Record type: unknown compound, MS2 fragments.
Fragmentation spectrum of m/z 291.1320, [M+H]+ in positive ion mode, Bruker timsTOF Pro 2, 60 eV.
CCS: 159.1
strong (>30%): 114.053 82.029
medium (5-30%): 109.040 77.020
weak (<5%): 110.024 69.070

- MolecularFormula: C13H17F3N2O2
- Structure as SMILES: O=C(Cc1ccon1)N(CCC(F)(F)F)C1CCCC1
